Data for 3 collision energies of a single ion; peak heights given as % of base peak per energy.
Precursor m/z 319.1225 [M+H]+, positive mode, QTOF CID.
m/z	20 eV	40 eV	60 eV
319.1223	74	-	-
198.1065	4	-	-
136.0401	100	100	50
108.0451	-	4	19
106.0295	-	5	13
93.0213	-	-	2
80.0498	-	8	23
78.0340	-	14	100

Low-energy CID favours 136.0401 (C7H6NO2+), whereas high-energy CID favours 78.0340 (C5H4N+).
What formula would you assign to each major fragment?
136.0401 C7H6NO2+; 108.0451 C6H6NO+; 106.0295 C6H4NO+; 80.0498 C5H6N+; 78.0340 C5H4N+
Which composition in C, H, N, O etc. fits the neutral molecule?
C15H18N4O2S
Resolved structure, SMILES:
COc1ncccc1C(=O)N1CCN(c2nc(C)cs2)CC1
